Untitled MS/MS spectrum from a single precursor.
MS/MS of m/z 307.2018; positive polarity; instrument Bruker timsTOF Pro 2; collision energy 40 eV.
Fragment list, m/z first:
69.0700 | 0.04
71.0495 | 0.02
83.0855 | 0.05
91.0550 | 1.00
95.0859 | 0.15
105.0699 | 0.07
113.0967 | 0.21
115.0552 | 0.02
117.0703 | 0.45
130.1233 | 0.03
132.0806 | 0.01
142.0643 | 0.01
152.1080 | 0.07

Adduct [M+H]+ -> M = 307.2018 - 1.0073 = 306.1945 Da
Of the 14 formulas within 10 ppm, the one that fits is C17H26N2O3 (+0.6 ppm, RDBE 6).
Identify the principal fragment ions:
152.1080 C9H14NO+, loss of C8H13NO2
117.0703 C9H9+, loss of C8H18N2O3
113.0967 C7H13O+, loss of C10H14N2O2
105.0699 C8H9+, loss of C9H18N2O3
95.0859 C7H11+, loss of C10H16N2O3
91.0550 C7H7+, loss of C10H20N2O3; benzyl/tropylium
83.0855 C6H11+, loss of C11H16N2O3
69.0700 C5H9+, loss of C12H18N2O3
Fragments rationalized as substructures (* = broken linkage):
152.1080 *NC(CO)Cc1ccccc1
117.0703 *CC(*)Cc1ccccc1
113.0967 *C(C)C1CCOCC1
105.0699 *C(*)Cc1ccccc1
Note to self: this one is CC(NC(=O)NC(CO)Cc1ccccc1)C1CCOCC1, C17H26N2O3.
